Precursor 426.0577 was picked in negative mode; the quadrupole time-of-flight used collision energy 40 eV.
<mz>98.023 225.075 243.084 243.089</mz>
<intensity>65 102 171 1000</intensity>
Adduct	[M-H]-
Neutral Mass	427.0644
Formula	C19H18BrN5O2
Smiles	O=C(NCCc1nnc2ccccn12)C1CC(=O)N(c2ccc(Br)cc2)C1
